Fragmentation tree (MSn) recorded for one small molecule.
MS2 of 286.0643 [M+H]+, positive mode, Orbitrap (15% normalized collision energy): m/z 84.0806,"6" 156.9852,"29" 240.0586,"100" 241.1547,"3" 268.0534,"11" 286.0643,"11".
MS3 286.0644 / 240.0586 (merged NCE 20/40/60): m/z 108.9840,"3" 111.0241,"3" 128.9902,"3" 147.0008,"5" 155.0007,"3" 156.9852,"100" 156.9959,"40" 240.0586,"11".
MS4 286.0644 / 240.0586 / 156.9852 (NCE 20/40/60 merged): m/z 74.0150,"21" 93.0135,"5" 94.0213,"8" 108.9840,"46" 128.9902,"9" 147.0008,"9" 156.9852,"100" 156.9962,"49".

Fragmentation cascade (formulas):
C13H14ClFNO3+, minus CH2O2 gives C12H12ClFNO+, minus C5H9N gives C7H3ClFO+
Determine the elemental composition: C13H13ClFNO3. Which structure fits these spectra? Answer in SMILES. O=C(NC1(C(=O)O)CCCC1)c1cccc(F)c1Cl.
